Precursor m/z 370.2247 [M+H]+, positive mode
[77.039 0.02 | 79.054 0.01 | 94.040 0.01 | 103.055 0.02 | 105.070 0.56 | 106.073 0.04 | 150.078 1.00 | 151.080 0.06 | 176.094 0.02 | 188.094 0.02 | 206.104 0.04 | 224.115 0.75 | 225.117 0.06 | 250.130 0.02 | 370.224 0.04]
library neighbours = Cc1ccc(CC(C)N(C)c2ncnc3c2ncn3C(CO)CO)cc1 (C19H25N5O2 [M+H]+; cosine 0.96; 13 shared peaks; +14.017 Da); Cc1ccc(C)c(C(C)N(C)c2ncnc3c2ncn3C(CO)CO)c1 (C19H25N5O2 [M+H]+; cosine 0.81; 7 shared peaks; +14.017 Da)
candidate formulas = C20H27N5O2 (+2.6 ppm), C17H31N5O2S (-6.6 ppm), C17H37ClNO3P (-6.9 ppm), C13H32FN7S2 (+8.0 ppm); 34 CHNOPSFCl formulas within 10 ppm
formula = C20H27N5O2
smiles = CCC(Cc1ccc(C)cc1)N(C)c1ncnc2c1ncn2C(CO)CO
instrument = Bruker timsTOF Pro 2
collision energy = 40 eV
ccs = 185.9
